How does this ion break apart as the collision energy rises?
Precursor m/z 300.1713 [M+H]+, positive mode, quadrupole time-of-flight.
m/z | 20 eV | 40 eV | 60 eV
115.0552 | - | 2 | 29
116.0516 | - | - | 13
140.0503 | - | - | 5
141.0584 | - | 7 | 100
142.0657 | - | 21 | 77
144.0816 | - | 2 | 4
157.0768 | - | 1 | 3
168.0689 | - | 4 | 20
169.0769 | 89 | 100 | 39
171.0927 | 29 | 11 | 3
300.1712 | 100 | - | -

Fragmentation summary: 171.0927 C11H11N2+; 169.0769 C11H9N2+; 168.0689 C11H8N2+; 116.0516 C8H6N+
What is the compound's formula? C17H21N3O2
2D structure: OCC1CN(Cc2ccc(-c3ccccn3)nc2)CCC1O
